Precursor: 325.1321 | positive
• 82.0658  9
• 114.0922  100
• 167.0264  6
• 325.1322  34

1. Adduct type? [M+H]+
2. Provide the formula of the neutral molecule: C16H21ClN2O3
3. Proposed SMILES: C1(C(=O)NCc2cc(Cl)cc3c2OCC3)CC(OC)CN1C
4. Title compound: (2S,4S)-N-[(5-chloro-2,3-dihydro-1-benzofuran-7-yl)methyl]-4-methoxy-1-methylpyrrolidine-2-carboxamide
5. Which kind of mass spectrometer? Bruker timsTOF Pro 2
6. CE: 20 eV
7. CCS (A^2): 177.4
